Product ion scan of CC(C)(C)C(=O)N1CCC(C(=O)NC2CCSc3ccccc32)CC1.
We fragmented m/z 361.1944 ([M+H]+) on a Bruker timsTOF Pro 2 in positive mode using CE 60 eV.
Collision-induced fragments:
84.0807	3	C5H10N+
105.0699	7	C8H9+
112.0761	4	C6H10NO+
115.0546	30	C9H7+
116.0624	100	C9H8+
134.0187	20	C8H6S+
147.0261	4	C9H7S+
149.0424	37	C9H9S+
CCS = 188.2
